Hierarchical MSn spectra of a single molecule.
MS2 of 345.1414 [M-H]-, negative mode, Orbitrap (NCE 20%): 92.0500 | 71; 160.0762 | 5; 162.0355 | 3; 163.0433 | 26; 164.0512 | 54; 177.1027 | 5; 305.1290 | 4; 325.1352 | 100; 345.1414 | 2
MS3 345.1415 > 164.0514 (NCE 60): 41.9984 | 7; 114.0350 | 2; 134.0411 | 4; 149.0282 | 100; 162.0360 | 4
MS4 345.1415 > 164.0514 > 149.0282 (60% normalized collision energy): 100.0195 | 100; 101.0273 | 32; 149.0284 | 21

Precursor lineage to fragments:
C19H19F2N2O2- -(C10H12FNO)-> C9H7FNO- -(CH3)-> C8H4FNO-
Q: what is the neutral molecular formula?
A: C19H20F2N2O2
Q: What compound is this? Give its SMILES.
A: CC(C(=O)NC(C)(C)C(=O)Nc1ccccc1)c1c(F)cccc1F
